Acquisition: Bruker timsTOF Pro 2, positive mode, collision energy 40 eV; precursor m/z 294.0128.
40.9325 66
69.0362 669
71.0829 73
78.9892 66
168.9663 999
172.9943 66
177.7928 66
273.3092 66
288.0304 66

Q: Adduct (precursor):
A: [M+H-H2O]+
Q: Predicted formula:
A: C13H14BrNO3
Q: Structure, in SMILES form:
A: O=C(O)CN(Cc1cccc(Br)c1)C(=O)C1CC1
